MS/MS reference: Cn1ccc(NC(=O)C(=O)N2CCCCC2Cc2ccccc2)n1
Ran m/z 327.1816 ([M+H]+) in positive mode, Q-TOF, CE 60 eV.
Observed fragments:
| m/z | rel. int. |
|---|---|
| 91.055 | 100 |
| 96.056 | 19 |
| 98.072 | 11 |
| 115.055 | 20 |
| 117.071 | 31 |
| 124.051 | 57 |
| 129.070 | 10 |
| 156.081 | 11 |
